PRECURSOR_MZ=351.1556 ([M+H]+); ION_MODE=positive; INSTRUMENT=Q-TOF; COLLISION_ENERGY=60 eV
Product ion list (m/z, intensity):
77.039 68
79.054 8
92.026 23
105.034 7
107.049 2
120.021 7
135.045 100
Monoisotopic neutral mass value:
350.1478
Key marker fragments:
135.045 = methylenedioxybenzyl or methoxybenzoyl, 105.034 = benzoyl, 77.039 = phenyl
What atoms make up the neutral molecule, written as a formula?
C17H22N2O6
What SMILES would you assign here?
COc1ccccc1C(=O)N1CCOC(CN(CC(=O)O)C(C)=O)C1
